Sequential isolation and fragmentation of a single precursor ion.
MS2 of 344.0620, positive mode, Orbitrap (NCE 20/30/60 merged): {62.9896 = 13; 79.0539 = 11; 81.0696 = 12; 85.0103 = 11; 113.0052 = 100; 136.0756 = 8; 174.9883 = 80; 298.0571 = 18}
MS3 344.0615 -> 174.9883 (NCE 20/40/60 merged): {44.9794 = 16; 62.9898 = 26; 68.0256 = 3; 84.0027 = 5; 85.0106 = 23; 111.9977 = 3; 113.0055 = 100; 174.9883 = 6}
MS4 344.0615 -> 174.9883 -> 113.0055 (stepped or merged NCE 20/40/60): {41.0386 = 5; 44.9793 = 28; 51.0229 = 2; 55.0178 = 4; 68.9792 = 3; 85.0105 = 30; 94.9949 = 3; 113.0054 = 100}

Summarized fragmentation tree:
C14H18NO5S2+ -(C8H11NO3)-> C6H7O2S2+ -(CH2OS)-> C5H5OS+
1. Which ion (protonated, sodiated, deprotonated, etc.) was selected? [M+H]+
2. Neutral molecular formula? C14H17NO5S2
3. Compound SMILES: CS(=O)(=O)c1ccc(CNC(=O)C2(C(=O)O)CC=CCC2)s1
